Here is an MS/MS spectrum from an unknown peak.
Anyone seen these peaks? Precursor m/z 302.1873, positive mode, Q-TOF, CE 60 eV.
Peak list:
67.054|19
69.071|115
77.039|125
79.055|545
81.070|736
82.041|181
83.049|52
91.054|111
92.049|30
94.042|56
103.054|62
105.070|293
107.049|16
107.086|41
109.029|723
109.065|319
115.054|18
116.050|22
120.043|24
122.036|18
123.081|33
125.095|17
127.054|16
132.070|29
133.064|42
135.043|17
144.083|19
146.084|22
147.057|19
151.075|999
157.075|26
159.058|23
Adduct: [M+H]+
Formula: C17H23N3O2
Smiles: Cc1oc(C(C)C)cc1C(=O)Nc1cnn(C(C)C2CC2)c1
